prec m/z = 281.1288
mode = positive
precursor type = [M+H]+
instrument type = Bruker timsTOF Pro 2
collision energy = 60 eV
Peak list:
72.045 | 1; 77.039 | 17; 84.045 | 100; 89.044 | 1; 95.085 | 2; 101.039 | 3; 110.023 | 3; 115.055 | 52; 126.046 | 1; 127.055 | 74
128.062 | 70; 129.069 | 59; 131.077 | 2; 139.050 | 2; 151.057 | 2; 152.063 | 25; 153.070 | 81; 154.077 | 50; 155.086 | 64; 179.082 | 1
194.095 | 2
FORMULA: C17H16N2O2
NAME: 4-methyl-N-[1-(naphthalen-2-yl)ethyl]-1,3-oxazole-5-carboxamide
SMILES: Cc1ncoc1C(=O)NC(C)c1ccc2ccccc2c1
